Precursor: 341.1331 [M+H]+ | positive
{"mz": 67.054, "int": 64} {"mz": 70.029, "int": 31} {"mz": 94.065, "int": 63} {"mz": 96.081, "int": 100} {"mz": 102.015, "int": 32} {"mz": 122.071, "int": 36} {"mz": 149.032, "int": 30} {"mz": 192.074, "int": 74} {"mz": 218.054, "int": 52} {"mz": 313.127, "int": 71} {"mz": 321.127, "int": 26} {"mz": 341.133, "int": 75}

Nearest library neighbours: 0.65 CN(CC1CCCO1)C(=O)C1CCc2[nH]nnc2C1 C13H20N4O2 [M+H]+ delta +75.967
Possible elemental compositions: C14H15F3N6O (-0.4 ppm), C11H22ClFN6OS (+2.9 ppm), C11H21F5N2O2S (+4.2 ppm), C15H26ClFO3S (-5.0 ppm); 34 CHNOPSFCl formulas within 5 ppm
Molecular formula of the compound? C14H15F3N6O
Fragment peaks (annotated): 192.074 C7H9F3N3+, 96.081 C6H10N+, 67.054 C5H7+
Rings/DBs: 9
Functional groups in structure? amide, imidazole, trifluoromethyl
Report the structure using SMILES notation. C1CN(C(=O)C2CCc3n[nH]nc3C2)Cc2cnc(C(F)(F)F)n21
Instrument: Orbitrap ID-X, MSn scans merged into one pseudo-MS2
Collision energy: stepped or merged NCE 20/30/40/60
